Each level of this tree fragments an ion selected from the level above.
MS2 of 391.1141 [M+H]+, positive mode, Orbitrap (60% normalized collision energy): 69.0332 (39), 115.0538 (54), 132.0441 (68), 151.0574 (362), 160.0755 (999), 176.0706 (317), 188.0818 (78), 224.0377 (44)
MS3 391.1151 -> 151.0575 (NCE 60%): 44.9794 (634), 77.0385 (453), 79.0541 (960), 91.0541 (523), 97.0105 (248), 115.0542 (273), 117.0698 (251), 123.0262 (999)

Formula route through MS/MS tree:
C19H23N2O3S2+ -(C10H12N2O3S)-> C9H11S+
FORMULA	C19H22N2O3S2
SMILES	O=C1CCCN1c1ccc(S(=O)(=O)NCc2csc3c2CCCC3)cc1
